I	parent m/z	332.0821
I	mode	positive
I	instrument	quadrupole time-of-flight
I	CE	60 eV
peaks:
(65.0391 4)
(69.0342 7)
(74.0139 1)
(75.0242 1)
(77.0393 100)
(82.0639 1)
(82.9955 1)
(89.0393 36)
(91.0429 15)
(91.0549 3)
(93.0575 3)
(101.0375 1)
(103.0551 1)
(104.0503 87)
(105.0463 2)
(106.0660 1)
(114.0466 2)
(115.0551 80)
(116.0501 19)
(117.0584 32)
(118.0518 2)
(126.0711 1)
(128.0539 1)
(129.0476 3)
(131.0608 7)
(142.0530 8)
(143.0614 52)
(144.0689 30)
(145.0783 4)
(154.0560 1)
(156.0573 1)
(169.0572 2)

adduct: [M+H]+
formula: C14H13N5O3S
smiles: O=S(=O)(Nc1noc(C2CC2)n1)c1cnn(-c2ccccc2)c1
